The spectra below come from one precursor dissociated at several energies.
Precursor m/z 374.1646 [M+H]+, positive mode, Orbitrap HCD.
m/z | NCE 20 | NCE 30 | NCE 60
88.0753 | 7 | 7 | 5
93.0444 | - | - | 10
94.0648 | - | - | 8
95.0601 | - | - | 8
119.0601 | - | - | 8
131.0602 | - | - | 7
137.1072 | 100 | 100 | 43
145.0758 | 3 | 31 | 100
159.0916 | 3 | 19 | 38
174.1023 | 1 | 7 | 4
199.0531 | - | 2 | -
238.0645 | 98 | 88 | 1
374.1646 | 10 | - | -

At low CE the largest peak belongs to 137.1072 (C8H13N2+); by high CE, 145.0758 (C9H9N2+) is largest.
{"fragments": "238.0645 C10H12N3O2S+, 159.0916 C10H11N2+, 145.0758 C9H9N2+, 137.1072 C8H13N2+, 93.0444 C5H5N2+", "formula": "C18H23N5O2S", "smiles": "Cn1nc2c(c1S(=O)(=O)NCCc1nn(C)c3ccccc13)CCCC2"}
